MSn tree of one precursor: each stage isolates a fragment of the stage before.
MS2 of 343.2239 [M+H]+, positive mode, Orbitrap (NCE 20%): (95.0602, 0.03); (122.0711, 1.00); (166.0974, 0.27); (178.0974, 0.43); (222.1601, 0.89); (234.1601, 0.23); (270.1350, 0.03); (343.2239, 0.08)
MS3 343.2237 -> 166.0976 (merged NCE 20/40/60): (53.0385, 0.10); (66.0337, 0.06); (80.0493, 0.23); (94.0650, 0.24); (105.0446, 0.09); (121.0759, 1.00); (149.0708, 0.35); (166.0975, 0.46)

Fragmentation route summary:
C18H27N6O+ -(C10H15N3)-> C8H12N3O+
1. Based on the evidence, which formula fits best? C18H26N6O
2. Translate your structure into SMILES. Cc1cnc(NCC2CC(=O)N(C(C)(C)C)C2c2cnn(C)c2)nc1
